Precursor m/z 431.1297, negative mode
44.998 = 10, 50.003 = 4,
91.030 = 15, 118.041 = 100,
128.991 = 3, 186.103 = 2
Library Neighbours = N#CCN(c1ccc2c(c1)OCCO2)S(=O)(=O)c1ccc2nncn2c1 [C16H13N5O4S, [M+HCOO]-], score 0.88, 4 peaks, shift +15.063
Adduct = [M+HCOO]-
Candidate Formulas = C22H24Cl2N2 (-0.4 ppm), C14H28Cl2N4O2S (+1.3 ppm), C20H20ClFN4O (+1.4 ppm), C20H19F5O2 (+2.5 ppm), C20H23ClN4S (-4.4 ppm); 68 CHNOPSFCl formulas within 5 ppm
Formula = C20H20ClFN4O
Smiles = CC(NC(=O)C1CCN(c2ccc(C#N)cn2)CC1)c1ccc(Cl)c(F)c1
Instrument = Orbitrap ID-X
Collision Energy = NCE 60%
